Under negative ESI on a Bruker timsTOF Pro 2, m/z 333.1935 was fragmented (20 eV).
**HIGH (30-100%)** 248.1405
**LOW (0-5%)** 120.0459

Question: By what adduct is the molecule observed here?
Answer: [M-H]-
Question: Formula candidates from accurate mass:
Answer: C17H26N4O3 (+0.9 ppm), C12H26F4N4O2 (+4.8 ppm), C17H26F4N2 (-7.3 ppm), C13H22N10O (+8.9 ppm), C14H30N4O3S (-9.2 ppm); 20 CHNOPSFCl formulas within 10 ppm
Question: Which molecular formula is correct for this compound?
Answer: C17H26N4O3
Question: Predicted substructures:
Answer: amide, urea, benzene ring
Question: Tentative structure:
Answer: O=C(NCCC)NC(C)(C)C(=O)NCCNC(=O)c1ccccc1
